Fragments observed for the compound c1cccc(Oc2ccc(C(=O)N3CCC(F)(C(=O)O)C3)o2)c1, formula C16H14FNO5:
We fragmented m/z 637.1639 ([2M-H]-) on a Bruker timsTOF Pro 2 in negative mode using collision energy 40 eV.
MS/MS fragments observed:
intense at m/z 318.0784 254.0835.
moderate at m/z 298.0725 180.0467.
